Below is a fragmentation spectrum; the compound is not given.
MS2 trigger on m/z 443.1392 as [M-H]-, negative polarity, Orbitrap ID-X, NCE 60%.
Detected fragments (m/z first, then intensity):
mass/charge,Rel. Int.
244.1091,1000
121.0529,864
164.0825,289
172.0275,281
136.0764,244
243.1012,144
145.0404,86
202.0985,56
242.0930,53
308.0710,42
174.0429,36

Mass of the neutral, [M-H]- basis: 443.1392 + 1.0073 = 444.1465 Da
Accurate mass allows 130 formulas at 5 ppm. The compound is C21H24N4O5S (-0.6 ppm, 12 rings plus double bonds).
Subformula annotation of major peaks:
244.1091 C13H14N3O2-, loss of C8H9NO3S
242.0930 C13H12N3O2-, loss of C8H11NO3S
202.0985 C11H12N3O-, loss of C10H11NO4S
164.0825 C8H10N3O-, loss of C13H13NO4S
136.0764 C8H10NO-, loss of C13H13N3O4S
Cleaved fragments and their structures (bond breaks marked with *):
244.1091 *c1cc(-c2[nH]ncc2C(=O)N2CCCC2)oc1C
242.0930 *c1cc(-c2[nH]ncc2C(=O)N2CCCC2)oc1C
164.0825 *c1[nH]ncc1C(=O)N1CCCC1
136.0764 *Nc1ccc(OC)cc1C
Hit: N-(4-METHOXY-2-METHYLPHENYL)-2-METHYL-5-[4-(PYRROLIDINE-1-CARBONYL)-1H-PYRAZOL-5-YL]FURAN-3-SULFONAMIDE, C21H24N4O5S, COc1ccc(NS(=O)(=O)c2cc(-c3[nH]ncc3C(=O)N3CCCC3)oc2C)c(C)c1
